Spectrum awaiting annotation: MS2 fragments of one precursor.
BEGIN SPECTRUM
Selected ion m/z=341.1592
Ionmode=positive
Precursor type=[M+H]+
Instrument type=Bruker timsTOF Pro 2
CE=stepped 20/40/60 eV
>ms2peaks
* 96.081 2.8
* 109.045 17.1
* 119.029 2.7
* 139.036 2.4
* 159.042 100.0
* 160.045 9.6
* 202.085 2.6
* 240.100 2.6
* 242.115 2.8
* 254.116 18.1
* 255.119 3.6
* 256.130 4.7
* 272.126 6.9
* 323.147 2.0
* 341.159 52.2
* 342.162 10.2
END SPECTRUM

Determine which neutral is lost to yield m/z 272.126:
C2H3N3
What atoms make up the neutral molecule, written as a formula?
C16H19F3N4O
Ring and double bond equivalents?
8
Moieties:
alcohol; tertiary amine; benzene ring; piperidine; trifluoromethyl
Proper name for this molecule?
3-[(1H-1,2,3-triazol-1-yl)methyl]-1-{[3-(trifluoromethyl)phenyl]methyl}piperidin-3-ol
Best-matching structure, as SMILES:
OC1(Cn2ccnn2)CCCN(Cc2cccc(C(F)(F)F)c2)C1
